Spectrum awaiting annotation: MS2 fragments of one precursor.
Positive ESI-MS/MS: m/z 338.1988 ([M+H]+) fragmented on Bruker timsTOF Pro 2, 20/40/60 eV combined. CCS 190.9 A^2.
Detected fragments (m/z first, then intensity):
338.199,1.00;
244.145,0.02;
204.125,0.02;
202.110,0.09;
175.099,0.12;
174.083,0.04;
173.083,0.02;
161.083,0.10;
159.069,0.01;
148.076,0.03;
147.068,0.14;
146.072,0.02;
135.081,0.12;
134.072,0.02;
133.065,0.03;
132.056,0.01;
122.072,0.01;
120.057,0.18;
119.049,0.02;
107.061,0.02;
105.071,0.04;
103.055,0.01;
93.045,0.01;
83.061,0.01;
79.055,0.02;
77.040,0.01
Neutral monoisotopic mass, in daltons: 337.1903
What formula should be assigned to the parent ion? C19H24N5O+
Can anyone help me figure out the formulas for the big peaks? 202.110 C10H12N5+, 175.099 C9H11N4+, 161.083 C8H9N4+, 148.076 C9H10NO+, 147.068 C7H7N4+, 135.081 C9H11O+, 120.057 C6H6N3+, 105.071 C8H9+
Assign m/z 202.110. C10H12N5+
Proposed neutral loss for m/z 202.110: C9H12O
Proposed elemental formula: C19H23N5O
What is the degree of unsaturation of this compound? 11
Groups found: methoxy; tertiary amine; aniline nitrogen; benzene ring; piperazine; imidazole
Structure, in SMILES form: COc1cccc(C(C)N2CCN(c3ccc4nccn4n3)CC2)c1
